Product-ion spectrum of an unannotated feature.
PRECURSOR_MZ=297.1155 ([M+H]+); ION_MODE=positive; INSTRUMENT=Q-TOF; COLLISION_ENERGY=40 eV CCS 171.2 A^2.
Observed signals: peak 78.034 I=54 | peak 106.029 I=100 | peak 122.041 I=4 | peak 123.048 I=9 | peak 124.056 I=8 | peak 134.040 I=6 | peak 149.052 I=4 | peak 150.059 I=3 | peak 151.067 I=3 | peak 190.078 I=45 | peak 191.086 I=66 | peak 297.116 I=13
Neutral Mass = 296.1073
Precursor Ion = C16H14FN4O+
Formula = C16H13FN4O
Groups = amide; benzene ring; pyridine; imidazole; aryl fluoride
Name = N-[4-(4-fluorophenyl)-1-methyl-1H-imidazol-5-yl]pyridine-3-carboxamide
Smiles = Cn1cnc(-c2ccc(F)cc2)c1NC(=O)c1cccnc1
